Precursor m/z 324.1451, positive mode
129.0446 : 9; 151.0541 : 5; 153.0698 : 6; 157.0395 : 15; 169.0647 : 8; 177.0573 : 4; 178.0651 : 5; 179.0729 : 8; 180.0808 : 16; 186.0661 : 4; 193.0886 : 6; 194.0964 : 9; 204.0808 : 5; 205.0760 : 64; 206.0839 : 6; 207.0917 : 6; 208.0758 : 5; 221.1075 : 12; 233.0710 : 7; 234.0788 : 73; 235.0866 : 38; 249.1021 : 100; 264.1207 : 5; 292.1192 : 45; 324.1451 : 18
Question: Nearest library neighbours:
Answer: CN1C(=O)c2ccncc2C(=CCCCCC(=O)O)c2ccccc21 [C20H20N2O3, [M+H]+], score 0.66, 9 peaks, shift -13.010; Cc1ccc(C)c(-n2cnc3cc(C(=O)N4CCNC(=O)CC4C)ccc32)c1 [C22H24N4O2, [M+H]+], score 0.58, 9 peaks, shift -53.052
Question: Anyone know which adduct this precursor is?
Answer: [M+H]+
Question: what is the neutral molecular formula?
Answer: C17H17N5O2
Question: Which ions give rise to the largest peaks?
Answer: 292.1192 C16H14N5O+; 194.0964 C14H12N+; 180.0808 C13H10N+
Question: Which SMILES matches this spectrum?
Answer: C(=O)(Nc1cccc(-c2nnnn2C)c1)C(OC)c1ccccc1
Question: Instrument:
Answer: Orbitrap ID-X, MSn scans merged into one pseudo-MS2
Question: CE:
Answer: merged NCE 15/20/40/60
